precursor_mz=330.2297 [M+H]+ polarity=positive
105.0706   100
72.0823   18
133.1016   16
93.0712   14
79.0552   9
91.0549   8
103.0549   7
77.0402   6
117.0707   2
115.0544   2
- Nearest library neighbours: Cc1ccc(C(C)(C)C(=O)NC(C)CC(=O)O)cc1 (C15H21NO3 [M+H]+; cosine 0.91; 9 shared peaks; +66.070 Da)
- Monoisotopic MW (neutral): 329.2216
- Formula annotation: C18H27N5O
- What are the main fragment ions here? 133.1016 C10H13+; 93.0712 C7H9+; 91.0549 C7H7+; 79.0552 C6H7+; 72.0823 C4H10N+
- 2D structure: Cc1cccc(C(C)(C)NC(=O)Nc2cnn(CCN(C)C)c2)c1
- Instrument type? Bruker timsTOF Pro 2
- Energy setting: 60 eV
- CCS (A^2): 189.5
